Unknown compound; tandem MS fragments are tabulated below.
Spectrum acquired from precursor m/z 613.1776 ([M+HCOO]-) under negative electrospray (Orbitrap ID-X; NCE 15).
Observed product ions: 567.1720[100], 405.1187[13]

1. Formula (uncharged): C26H32O14
2. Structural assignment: OCC1OC(Oc2cc(O)cc(C=Cc3ccc(OC4OC(CO)C(O)C(O)C4O)cc3O)c2)C(O)C(O)C1O
3. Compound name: Mulberroside A
